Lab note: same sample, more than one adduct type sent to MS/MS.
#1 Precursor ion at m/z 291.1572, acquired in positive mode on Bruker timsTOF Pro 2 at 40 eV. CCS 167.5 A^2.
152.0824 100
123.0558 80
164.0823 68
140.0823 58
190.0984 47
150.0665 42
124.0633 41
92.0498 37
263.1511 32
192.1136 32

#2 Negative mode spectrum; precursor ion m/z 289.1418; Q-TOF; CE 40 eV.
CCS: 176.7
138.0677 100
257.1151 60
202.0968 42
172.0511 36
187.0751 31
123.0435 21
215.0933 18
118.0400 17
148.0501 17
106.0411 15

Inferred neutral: 290.1499 from 291.1572 as [M+H]+, 290.1491 from 289.1418 as [M-H]-
1. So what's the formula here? C13H18N6O2
2. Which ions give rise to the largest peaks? from the [M-H]- precursor, 257.1151 C12H13N6O-, 202.0968 C11H12N3O-, 187.0751 C8H7N6-, 138.0677 C6H8N3O-, 118.0400 C6H4N3-
3. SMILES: COc1nc(C)cc(N2CC(OC)C(c3c[nH]nn3)C2)n1
